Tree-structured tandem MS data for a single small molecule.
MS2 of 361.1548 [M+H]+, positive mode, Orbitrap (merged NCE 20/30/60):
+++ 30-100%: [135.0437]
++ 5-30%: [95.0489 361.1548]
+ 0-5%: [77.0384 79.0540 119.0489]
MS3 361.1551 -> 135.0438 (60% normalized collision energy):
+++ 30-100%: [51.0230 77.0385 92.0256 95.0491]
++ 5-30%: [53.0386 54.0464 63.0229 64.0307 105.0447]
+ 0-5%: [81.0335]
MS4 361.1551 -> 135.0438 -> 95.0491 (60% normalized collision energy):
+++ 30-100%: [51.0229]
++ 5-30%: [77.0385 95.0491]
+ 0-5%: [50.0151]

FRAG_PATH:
C22H21N2O3+ -(C14H14N2O)-> C8H7O2+ -(C2O)-> C6H7O+
1. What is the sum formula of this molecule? C22H20N2O3
2. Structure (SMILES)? COc1ccccc1C(=O)Nc1cccc(NC(=O)c2cccc(C)c2)c1
